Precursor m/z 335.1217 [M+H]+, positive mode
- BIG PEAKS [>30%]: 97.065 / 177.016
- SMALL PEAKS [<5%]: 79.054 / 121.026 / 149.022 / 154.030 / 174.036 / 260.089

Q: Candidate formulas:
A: C9H23N2O9P (+0.9 ppm), C14H17F3N2O4 (+1.1 ppm), C11H22Cl2F2N4O (+1.6 ppm), C9H18ClF3N6O2 (+3.7 ppm); 76 CHNOPSFCl formulas within 10 ppm
Q: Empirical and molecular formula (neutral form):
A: C14H17F3N2O4
Q: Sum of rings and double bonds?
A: 6
Q: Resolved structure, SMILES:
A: Cc1cc(C(=O)NCC2(C(N)=O)CCOCC2)c(C(F)(F)F)o1
Q: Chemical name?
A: 4-({[5-methyl-2-(trifluoromethyl)furan-3-yl]formamido}methyl)oxane-4-carboxamide
Q: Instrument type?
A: Bruker timsTOF Pro 2
Q: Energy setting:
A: 40 eV
Q: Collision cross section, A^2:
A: 169.8
